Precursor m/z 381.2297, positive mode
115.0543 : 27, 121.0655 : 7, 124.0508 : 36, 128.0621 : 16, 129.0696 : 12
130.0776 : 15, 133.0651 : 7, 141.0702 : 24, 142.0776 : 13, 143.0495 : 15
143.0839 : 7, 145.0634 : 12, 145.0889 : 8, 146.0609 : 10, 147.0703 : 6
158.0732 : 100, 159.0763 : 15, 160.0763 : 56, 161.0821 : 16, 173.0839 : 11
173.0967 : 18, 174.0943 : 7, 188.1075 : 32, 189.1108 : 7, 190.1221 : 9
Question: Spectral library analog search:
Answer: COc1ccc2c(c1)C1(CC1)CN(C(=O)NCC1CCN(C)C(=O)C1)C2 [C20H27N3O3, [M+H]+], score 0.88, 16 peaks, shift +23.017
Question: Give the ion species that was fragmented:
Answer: [M+H]+
Question: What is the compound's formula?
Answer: C22H28N4O2
Question: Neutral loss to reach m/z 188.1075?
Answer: C10H15N3O
Question: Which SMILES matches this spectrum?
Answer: COc1ccc2c(c1)C1(CC1)CN(C(=O)Nc1cc(C)n(C(C)C3CC3)n1)C2
Question: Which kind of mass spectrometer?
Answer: Bruker timsTOF Pro 2
Question: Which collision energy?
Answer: 60 eV
Question: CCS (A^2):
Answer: 203.6
